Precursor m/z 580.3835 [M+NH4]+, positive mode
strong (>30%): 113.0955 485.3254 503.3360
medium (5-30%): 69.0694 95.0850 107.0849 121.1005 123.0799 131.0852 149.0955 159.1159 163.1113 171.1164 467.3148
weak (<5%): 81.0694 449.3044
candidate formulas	C23H47ClF4N8O (-0.1 ppm), C19H51N10O5PS (-1.0 ppm), C21H52ClFN10S2 (+1.1 ppm), C32H50O8 (-1.6 ppm), C24H52ClFN4O7 (-2.1 ppm); 94 CHNOPSFCl formulas within 5 ppm
formula	C32H50O8
fragments	503.3360 C30H47O6+; 485.3254 C30H45O5+; 467.3148 C30H43O4+; 113.0955 C7H13O+; 95.0850 C7H11+
class	Cucurbitacins
np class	Terpenoids > Triterpenoids > Cucurbitane triterpenoids
groups	ester, ketone, alcohol, steroid-type tetracycle
smiles	CC(=O)OC(C)(C)CCC(=O)C(C)(O)C1C(O)CC2(C)C3CC=C4C(CC(O)C(O)C4(C)C)C3(C)C(=O)CC12C
name	Cucurbitacin IIa
main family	Cucurbitaceae
instrument	Orbitrap ID-X
collision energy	stepped or merged NCE 15/20/60
